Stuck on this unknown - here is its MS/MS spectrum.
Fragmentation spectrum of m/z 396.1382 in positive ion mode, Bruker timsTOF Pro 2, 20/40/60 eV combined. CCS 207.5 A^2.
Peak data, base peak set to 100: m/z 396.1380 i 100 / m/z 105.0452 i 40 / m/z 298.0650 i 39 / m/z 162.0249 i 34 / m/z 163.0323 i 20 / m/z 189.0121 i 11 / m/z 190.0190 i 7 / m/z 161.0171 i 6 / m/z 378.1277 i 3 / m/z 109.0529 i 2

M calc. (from [M+H]+): 396.1382 - 1.0073 = 395.1309 Da
Note: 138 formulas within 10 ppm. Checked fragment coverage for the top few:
C16H24F2NO6P 0.0 ppm, 100%
C14H21N9OS2 -0.3 ppm, 100%
C15H20F3N3O6 +1.3 ppm, 100%
C21H21N3O3S +1.4 ppm, 100%
C13H17N9O6 +1.9 ppm, 100%
Coverage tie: C21H21N3O3S and C13H17N9O6. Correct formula C21H21N3O3S, mass error +1.4 ppm, RDBE 13.
Fragment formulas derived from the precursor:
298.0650 C15H12N3O2S+, loss of C6H10O
190.0190 C9H6N2OS+, loss of C12H16NO2
189.0121 C9H5N2OS+, loss of C12H17NO2
163.0323 C8H7N2S+, loss of C13H15NO3
162.0249 C8H6N2S+, loss of C13H16NO3
161.0171 C8H5N2S+, loss of C13H17NO3
Candidate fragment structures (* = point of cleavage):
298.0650 *Oc1ccc(NC(=O)c2cnc(-c3ccncc3)s2)cc1
190.0190 *C(=O)c1cnc(-c2ccncc2)s1
189.0121 *C(=O)c1cnc(-c2ccncc2)s1
163.0323 *c1cnc(-c2ccncc2)s1
Assigned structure O=C(Nc1ccc(OC2CCCCC2O)cc1)c1cnc(-c2ccncc2)s1; molecular formula C21H21N3O3S.
